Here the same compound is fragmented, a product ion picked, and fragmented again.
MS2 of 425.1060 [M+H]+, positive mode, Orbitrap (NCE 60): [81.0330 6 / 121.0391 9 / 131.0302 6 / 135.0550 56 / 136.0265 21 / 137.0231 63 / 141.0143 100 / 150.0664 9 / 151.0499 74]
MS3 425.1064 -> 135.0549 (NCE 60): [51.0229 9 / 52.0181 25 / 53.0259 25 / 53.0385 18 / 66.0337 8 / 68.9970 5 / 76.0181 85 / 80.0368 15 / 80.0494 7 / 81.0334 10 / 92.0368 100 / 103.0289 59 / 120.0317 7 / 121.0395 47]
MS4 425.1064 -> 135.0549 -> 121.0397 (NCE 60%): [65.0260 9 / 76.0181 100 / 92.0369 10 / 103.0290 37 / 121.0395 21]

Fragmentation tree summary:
C21H15F2N4O4+ -(C14H8F2N2O3)-> C7H7N2O+ -(CH2)-> C6H5N2O+
formula: C21H14F2N4O4
smiles: COc1ccc(-c2noc(-c3ccc(NC(=O)c4cc(F)cc(F)c4)cc3O)n2)cn1
